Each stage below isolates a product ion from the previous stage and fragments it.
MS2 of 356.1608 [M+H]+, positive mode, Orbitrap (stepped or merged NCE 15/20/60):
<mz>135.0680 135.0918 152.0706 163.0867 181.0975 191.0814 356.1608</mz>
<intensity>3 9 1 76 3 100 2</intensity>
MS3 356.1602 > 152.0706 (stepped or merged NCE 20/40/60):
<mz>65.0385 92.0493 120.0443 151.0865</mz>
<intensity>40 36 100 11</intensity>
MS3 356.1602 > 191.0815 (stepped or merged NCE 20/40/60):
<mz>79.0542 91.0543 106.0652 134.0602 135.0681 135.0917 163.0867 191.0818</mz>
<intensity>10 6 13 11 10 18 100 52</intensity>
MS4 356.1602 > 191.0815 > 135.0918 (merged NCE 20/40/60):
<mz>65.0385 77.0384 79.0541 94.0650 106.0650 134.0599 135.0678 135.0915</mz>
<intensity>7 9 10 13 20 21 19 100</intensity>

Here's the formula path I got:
C19H22N3O4+ -(C9H11NO2)-> C10H11N2O2+ -(C2O2)-> C8H11N2+
formula: C19H21N3O4
smiles: O=C(Cn1nc2c(cc1=O)CCCC2)NC(Cc1ccccc1)C(=O)O
